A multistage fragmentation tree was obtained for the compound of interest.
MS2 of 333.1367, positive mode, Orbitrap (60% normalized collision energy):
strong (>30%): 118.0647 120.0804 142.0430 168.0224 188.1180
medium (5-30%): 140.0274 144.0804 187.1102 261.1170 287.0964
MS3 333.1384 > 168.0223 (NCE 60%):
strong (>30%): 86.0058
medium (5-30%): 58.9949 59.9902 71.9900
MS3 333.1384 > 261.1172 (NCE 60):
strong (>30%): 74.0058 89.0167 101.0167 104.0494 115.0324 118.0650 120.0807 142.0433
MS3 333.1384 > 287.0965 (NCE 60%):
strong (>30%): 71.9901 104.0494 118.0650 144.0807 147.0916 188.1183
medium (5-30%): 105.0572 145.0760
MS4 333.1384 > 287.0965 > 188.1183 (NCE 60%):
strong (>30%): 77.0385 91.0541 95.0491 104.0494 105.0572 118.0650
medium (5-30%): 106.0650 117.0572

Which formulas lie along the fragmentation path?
C16H21N4O2S+ -(C10H15NO)-> C6H6N3OS+
C16H21N4O2S+ -(C3H4O2)-> C13H17N4S+
C16H21N4O2S+ -(C2H6O)-> C14H15N4OS+
adduct	[M+H]+
formula	C16H20N4O2S
smiles	CCOC(=O)c1sc(N2CCN(c3ccccc3)CC2)nc1N
